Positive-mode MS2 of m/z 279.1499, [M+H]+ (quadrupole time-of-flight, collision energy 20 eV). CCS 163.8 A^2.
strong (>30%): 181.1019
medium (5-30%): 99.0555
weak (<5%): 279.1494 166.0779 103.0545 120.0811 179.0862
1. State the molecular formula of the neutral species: C18H18N2O
2. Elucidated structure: C#CCNC(=O)NC(Cc1ccccc1)c1ccccc1
3. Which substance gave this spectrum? 1-(1,2-diphenylethyl)-3-(prop-2-yn-1-yl)urea
